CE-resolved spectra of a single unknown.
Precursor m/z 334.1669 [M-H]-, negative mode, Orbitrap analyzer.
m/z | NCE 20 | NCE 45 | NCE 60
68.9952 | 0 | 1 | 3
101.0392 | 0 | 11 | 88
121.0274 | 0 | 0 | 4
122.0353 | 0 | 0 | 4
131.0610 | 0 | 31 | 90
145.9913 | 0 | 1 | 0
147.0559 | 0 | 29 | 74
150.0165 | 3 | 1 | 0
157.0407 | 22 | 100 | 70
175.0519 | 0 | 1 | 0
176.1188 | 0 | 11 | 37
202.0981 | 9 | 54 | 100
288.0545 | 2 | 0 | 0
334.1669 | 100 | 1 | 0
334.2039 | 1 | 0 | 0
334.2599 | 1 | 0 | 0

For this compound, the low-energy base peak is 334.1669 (C19H20N5O-) and the high-energy base peak is 202.0981 (C11H12N3O-).
- Fragment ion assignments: 202.0981 C11H12N3O-; 176.1188 C10H14N3-; 157.0407 C9H5N2O-; 131.0610 C8H7N2-
- State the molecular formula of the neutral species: C19H21N5O
- Resolved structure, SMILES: O=C(Cc1[nH]nc2ccccc12)Nc1cc(C2CC3CCC2C3)[nH]n1
